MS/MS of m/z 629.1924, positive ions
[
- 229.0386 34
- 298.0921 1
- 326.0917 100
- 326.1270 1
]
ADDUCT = [2M+Na]+
FORMULA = C15H14FN3O3
SMILES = O=C(O)C1CCCN1C(=O)c1cc(-c2ccc(F)cc2)[nH]n1
INSTRUMENT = Bruker timsTOF Pro 2
COLLISION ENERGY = 60 eV
CCS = 233.8
